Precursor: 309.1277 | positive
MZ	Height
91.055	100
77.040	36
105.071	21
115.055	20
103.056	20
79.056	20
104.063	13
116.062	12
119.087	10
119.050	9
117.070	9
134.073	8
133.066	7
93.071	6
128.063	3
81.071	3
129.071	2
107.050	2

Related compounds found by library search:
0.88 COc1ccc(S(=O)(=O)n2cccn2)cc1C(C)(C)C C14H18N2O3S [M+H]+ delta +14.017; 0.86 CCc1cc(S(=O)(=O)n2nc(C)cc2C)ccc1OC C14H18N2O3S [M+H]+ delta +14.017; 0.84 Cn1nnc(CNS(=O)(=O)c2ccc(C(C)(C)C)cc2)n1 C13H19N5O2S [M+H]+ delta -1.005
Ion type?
[M+H]+
Q: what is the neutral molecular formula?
C15H20N2O3S
Diagnostic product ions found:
77.040 = phenyl
Name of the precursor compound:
1-(4-methoxy-2,3,5-trimethylbenzenesulfonyl)-3,5-dimethyl-1H-pyrazole
Assigned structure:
COc1c(C)cc(S(=O)(=O)n2nc(C)cc2C)c(C)c1C
Instrument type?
Bruker timsTOF Pro 2
CE:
60 eV
Collision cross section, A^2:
168.5
